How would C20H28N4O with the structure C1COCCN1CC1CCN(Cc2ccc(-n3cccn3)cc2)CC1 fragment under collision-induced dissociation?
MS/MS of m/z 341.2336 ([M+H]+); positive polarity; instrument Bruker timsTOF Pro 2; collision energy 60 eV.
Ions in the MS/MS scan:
mzs: [157.077, 130.066, 128.063, 103.055, 127.055, 77.039, 90.047, 142.053]
intensities: [1.00, 0.45, 0.32, 0.22, 0.14, 0.09, 0.08, 0.04]
ann: ["C10H9N2+", "C9H8N+", "C10H8+", "C8H7+", "C10H7+", "C6H5+", "C7H6+", "C9H6N2+"]
CCS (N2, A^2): 184.5
